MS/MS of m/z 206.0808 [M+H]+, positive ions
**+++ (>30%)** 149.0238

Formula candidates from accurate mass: C9H13F2NS (-0.7 ppm), C11H11NO3 (-1.8 ppm), C6H12ClN5O (+2.4 ppm), C5H12N5O2P (+3.2 ppm); 5 CHNOPSFCl formulas within 5 ppm. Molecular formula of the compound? C11H11NO3. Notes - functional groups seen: carboxylic acid; amide; benzene ring. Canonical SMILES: O=C(O)c1ccc(C(=O)NC2CC2)cc1. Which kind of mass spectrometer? Orbitrap ID-X. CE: 20% (normalized).
